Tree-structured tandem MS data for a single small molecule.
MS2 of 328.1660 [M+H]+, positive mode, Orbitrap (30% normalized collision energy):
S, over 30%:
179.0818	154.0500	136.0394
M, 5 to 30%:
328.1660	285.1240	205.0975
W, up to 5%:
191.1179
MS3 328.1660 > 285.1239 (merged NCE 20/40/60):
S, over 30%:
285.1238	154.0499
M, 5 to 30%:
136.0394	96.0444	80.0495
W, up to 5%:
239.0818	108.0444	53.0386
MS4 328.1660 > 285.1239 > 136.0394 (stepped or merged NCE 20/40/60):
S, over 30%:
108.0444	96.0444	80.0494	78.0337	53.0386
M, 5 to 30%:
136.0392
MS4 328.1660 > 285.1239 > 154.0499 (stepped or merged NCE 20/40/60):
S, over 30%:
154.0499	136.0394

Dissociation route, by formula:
C18H22N3O3+ -(C2H5N)-> C16H17N2O3+ -(C9H11NO)-> C7H6NO2+
formula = C18H21N3O3
smiles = COc1ccccc1N1CCN(C(=O)c2cccn(C)c2=O)CC1
